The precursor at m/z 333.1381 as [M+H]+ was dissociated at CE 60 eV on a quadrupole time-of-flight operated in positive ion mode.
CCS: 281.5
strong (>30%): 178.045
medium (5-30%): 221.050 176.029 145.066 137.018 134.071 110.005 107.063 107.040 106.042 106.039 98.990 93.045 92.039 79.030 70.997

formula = C16H20N4O2S
smiles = Cc1nc(-c2ncccn2)sc1C(=O)NC1CCC(CO)CC1
name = 4-methyl-2-(pyrimidin-2-yl)-N-[(1r,4r)-4-(hydroxymethyl)cyclohexyl]-1,3-thiazole-5-carboxamide
